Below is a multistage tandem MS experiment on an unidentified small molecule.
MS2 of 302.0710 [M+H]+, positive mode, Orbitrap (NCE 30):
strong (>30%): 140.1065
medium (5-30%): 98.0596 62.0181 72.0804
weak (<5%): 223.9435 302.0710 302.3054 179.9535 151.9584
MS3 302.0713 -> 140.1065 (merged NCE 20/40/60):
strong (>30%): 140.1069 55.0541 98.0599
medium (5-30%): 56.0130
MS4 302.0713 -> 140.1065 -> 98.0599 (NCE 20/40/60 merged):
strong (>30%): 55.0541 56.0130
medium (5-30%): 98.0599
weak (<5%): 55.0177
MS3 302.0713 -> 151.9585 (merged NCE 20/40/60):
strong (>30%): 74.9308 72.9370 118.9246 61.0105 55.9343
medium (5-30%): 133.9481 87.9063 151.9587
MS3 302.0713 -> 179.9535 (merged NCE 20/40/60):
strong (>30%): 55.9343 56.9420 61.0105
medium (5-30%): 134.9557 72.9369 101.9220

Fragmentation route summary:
C14H18Cl2NO2+ -(C6H4Cl2O)-> C8H14NO+ -(C3H6)-> C5H8NO+
Which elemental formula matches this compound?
C14H17Cl2NO2
Write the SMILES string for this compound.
O=C(CCCOc1ccc(Cl)cc1Cl)N1CCCC1
